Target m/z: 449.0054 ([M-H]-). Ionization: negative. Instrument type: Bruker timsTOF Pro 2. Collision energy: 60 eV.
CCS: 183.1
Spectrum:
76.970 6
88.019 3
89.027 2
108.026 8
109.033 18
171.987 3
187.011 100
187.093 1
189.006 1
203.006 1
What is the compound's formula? C16H16ClFN2O6S2
2D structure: CS(=O)(=O)Nc1ccc(S(=O)(=O)Nc2cc3c(cc2Cl)OCCCO3)c(F)c1
Identify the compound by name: N-(8-chloro-3,4-dihydro-2H-1,5-benzodioxepin-7-yl)-2-fluoro-4-methanesulfonamidobenzene-1-sulfonamide
